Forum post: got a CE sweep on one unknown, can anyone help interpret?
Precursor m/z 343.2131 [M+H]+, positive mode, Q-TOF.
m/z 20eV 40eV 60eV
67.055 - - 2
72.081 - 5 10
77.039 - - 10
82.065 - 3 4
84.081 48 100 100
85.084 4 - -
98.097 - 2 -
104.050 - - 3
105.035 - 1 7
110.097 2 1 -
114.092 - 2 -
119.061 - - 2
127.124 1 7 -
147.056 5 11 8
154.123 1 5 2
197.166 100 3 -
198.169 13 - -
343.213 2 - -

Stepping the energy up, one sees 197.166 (C11H21N2O+) lose its lead to 84.081 (C5H10N+).
{"fragments": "197.166 C11H21N2O+; 147.056 C8H7N2O+; 84.081 C5H10N+", "formula": "C19H26N4O2", "smiles": "C1CC(NC(C)c2nnc(-c3ccccc3)o2)CCN1C(=O)C(C)C"}
